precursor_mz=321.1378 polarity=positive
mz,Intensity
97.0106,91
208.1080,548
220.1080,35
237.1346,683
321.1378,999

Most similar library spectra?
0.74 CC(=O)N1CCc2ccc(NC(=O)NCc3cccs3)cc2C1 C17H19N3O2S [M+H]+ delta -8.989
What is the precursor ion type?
[M+H]+
Monoisotopic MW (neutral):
320.1307
State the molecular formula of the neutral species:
C15H20N4O2S
Notes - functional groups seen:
urea; thiophene; pyrazole
Enter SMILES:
O=C(NCc1cccs1)Nc1cnn(CC2CCCCO2)c1
Which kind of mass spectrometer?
Orbitrap ID-X
CE:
20% (normalized)
